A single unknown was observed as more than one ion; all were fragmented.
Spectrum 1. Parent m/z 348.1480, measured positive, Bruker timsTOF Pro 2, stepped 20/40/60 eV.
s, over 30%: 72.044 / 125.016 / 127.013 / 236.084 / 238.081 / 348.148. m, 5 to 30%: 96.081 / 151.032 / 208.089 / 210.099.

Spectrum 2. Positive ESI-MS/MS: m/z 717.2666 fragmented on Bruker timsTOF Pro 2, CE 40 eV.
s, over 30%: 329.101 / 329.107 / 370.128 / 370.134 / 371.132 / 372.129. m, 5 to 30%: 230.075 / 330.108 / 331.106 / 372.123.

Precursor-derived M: 347.1407 from 348.1480 as [M+H]+, 347.1387 from 717.2666 as [2M+Na]+.
Formula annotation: C18H22ClN3O2
Major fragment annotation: from the [2M+Na]+ precursor, 370.128 C18H22ClN3NaO2+
Structure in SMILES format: Cc1noc(C)c1NC(=O)N1CCCCCC1c1ccc(Cl)cc1
